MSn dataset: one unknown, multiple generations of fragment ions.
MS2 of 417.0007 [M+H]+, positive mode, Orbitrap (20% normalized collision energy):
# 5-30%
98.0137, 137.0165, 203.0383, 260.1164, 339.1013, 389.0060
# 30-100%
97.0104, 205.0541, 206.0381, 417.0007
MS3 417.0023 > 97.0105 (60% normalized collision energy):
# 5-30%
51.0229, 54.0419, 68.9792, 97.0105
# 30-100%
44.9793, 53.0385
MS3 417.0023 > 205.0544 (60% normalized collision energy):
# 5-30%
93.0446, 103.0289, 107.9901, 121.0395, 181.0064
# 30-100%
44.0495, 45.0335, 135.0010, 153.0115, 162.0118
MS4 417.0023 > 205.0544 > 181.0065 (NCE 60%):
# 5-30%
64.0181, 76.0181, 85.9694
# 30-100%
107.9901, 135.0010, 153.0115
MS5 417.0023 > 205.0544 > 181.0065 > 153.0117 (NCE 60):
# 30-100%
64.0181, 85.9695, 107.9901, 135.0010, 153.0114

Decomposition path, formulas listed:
C17H14BrN4O2S+ -(C8H5BrO2)-> C9H9N4S+
Question: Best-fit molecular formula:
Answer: C17H13BrN4O2S
Question: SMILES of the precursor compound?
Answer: c1(Br)cccc(C2C(=O)NCCN2C(=O)c2nc3cccnc3s2)c1
Question: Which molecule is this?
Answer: 3-(3-bromophenyl)-4-{[1,3]thiazolo[5,4-b]pyridine-2-carbonyl}piperazin-2-one
